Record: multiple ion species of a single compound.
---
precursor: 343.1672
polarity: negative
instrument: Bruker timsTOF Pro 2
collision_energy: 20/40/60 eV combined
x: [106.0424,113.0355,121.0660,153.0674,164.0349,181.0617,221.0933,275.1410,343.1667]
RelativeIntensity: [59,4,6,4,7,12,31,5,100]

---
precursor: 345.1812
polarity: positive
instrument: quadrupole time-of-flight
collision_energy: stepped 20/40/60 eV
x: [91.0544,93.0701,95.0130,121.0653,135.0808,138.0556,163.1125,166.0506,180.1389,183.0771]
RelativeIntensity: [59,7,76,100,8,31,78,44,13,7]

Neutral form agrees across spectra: 344.1745 from 343.1672 as [M-H]-; 344.1739 from 345.1812 as [M+H]+.
What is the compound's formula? C19H24N2O4
Which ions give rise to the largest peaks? from the [M-H]- precursor, 221.0933 C11H13N2O3-, 181.0617 C8H9N2O3-, 164.0349 C8H6NO3-, 121.0660 C8H9O-, 106.0424 C7H6O-
Which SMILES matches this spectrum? COc1ccccc1CC(C)(C)NC(=O)C(C)NC(=O)c1ccoc1
Which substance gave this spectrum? 2-[(furan-3-yl)formamido]-N-[1-(2-methoxyphenyl)-2-methylpropan-2-yl]propanamide
